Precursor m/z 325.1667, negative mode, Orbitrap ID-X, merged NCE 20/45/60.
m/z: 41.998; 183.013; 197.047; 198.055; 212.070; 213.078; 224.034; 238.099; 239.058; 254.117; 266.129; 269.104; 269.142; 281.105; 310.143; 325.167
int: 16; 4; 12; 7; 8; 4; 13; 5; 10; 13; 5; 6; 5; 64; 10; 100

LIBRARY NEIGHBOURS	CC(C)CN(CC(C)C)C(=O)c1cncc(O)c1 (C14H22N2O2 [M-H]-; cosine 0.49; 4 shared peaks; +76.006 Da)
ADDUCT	[M-H]-
FORMULA	C18H22N4O2
PRECURSOR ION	C18H21N4O2-
FRAGMENTS	310.143 C17H18N4O2-, 281.105 C15H13N4O2-, 239.058 C12H7N4O2-, 212.070 C11H8N4O-, 41.998 CNO-
DIAGNOSTIC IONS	41.998 = cyanate
SMILES	CCC(=O)Nc1nn(CC(C)C)c2nc3ccc(OC)cc3cc12
NAME	N-(1-isobutyl-6-methoxy-1H-pyrazolo[3,4-b]quinolin-3-yl)propanamide
